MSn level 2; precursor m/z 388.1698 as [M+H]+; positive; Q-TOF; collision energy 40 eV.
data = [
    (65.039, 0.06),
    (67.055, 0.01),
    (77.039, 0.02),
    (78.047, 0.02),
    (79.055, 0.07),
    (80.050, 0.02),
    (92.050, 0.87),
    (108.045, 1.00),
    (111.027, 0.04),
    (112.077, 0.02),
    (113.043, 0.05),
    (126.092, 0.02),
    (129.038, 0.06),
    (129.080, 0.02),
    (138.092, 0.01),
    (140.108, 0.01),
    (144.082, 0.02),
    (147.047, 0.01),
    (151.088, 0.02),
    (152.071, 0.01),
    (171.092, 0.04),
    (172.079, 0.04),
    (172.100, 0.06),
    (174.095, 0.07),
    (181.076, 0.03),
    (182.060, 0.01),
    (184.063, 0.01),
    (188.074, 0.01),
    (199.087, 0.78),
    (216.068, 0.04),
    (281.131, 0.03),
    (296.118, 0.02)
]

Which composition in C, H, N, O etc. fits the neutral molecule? C20H25N3O3S. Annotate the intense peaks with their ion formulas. 199.087 C12H11N2O+; 129.038 C6H9OS+; 108.045 C6H6NO+; 92.050 C6H6N+; 79.055 C6H7+. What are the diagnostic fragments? 77.039 = phenyl. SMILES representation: S1(=O)(=Nc2ccccc2)CCC2(CC1)CN(C(=O)c1c[nH]cc1C)CCO2.
